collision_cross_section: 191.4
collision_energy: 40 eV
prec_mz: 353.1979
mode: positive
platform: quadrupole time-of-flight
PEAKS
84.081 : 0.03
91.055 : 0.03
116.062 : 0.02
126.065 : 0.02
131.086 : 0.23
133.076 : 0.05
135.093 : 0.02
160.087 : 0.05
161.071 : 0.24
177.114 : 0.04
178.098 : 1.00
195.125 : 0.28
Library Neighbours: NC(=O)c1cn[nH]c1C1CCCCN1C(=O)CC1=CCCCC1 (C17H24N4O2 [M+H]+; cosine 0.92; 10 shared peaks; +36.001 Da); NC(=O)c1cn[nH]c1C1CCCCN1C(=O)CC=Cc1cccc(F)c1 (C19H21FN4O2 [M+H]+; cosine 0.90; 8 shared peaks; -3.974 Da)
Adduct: [M+H]+
Neutral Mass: 352.1899
Formula: C20H24N4O2
Smiles: Cc1ccc(C=CCC(=O)N2CCCCC2c2[nH]ncc2C(N)=O)cc1
Name: 5-{1-[4-(4-methylphenyl)but-3-enoyl]piperidin-2-yl}-1H-pyrazole-4-carboxamide
